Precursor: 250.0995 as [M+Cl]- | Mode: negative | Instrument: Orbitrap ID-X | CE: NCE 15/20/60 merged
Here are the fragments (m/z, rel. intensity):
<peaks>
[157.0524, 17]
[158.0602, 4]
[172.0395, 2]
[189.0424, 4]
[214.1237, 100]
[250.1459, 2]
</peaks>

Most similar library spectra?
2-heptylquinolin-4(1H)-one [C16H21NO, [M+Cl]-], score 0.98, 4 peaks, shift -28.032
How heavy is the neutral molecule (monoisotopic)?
215.1310
Formula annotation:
C14H17NO
Formula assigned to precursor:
C14H17ClNO-
Main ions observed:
158.0602 C10H8NO-, 157.0524 C10H7NO-
Sum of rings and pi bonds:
7
Compound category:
Organoheterocyclic compounds / Quinolines and derivatives
Structure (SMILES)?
CCCCCc1cc(=O)c2ccccc2[nH]1
Which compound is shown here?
2-Pentyl-1H-quinolin-4-one
